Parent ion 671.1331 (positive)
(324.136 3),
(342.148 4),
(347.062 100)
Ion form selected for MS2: [2M+Na]+. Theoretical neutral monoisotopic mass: 324.0722. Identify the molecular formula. C15H11F3N2O3. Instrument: Bruker timsTOF Pro 2. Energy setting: 20/40/60 eV combined. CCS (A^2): 247.7.
